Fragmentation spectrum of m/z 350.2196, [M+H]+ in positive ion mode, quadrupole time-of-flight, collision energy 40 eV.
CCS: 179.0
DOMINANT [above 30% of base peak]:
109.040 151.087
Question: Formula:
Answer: C17H27N5O3
Question: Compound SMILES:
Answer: COCCN1C(=O)NC2CN(C(=O)c3cnn(C(C)C)c3C)CCC21
